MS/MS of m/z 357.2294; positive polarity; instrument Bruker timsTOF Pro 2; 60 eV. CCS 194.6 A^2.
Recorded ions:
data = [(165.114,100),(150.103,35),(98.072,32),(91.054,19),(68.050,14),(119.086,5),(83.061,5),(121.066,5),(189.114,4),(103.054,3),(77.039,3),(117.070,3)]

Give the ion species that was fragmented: [M+H]+
Neutral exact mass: 356.2212
Formula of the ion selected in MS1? C20H29N4O2+
Main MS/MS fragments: 189.114 C10H13N4+; 165.114 C8H13N4+; 150.103 C8H12N3+; 121.066 C8H9O+; 119.086 C9H11+; 98.072 C4H8N3+; 91.054 C7H7+; 68.050 C4H6N+
Identify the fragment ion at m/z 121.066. C8H9O+
m/z 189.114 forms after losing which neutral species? C10H16O2
Any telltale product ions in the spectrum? 91.054 = benzyl/tropylium; 77.039 = phenyl
Which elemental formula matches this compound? C20H28N4O2
Calculate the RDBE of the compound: 9
Which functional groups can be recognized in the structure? amide; benzene ring
Structure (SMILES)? CCc1nc2n(n1)CCCC2NC(=O)C(C)Oc1cccc(C(C)C)c1
Proper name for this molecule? N-{2-ethyl-5H,6H,7H,8H-[1,2,4]triazolo[1,5-a]pyridin-8-yl}-2-[3-(propan-2-yl)phenoxy]propanamide
